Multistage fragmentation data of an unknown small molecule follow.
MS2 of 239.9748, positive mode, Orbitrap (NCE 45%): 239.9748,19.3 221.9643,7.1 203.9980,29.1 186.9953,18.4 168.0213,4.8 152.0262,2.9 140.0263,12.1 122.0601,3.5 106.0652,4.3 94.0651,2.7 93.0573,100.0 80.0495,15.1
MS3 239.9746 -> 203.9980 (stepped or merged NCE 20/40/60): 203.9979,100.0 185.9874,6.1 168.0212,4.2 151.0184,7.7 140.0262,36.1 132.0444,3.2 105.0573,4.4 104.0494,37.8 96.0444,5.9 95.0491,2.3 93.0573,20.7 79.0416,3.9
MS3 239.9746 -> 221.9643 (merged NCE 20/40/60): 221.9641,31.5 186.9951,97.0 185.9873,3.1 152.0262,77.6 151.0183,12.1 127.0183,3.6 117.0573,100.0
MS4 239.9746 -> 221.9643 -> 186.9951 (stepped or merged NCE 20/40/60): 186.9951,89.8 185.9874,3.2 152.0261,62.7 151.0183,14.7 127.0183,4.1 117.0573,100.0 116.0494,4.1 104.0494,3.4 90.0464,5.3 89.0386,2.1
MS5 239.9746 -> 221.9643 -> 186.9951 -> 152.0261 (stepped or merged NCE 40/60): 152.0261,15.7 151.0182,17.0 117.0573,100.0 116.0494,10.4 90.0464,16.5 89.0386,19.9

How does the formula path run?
C8H9Cl3NO+ -(ClH)-> C8H8Cl2NO+
C8H9Cl3NO+ -(H2O)-> C8H7Cl3N+ -(Cl)-> C8H7Cl2N+ -(Cl)-> C8H7ClN+
{"adduct": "[M+H]+", "formula": "C8H8Cl3NO", "class": "Organoheterocyclic compounds > Pyridines and derivatives", "name": "PETCM", "smiles": "OC(Cc1ccncc1)C(Cl)(Cl)Cl"}
